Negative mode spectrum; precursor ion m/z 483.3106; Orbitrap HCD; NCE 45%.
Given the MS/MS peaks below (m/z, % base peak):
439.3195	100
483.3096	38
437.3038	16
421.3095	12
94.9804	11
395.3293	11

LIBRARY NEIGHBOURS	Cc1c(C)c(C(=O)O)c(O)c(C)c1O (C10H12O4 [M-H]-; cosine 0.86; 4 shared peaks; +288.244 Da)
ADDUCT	[M-H]-
NEUTRAL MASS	484.3189
CANDIDATE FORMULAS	C22H48N2O7S (-0.7 ppm), C28H46F2O2S (-1.6 ppm), C19H46ClN8O2P (+1.8 ppm), C30H44O5 (-2.1 ppm), C28H43F3O3 (+3.0 ppm); 45 CHNOPSFCl formulas within 5 ppm
FORMULA	C30H44O5
FRAGMENTS	439.3195 C29H43O3-; 437.3038 C29H41O3-; 421.3095 C29H41O2-; 395.3293 C28H43O-
CLASS	Prenol lipids / Triterpenoids
NP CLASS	Terpenoids > Triterpenoids
SMILES	C=C(C)C1CCC2(C(=O)O)CCC3(C(=O)O)C(CCC4C5(C)CCC(=O)C(C)(C)C5CCC43C)C12
REPORTED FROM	Heteropanax fragrans, Gouania microcarpa
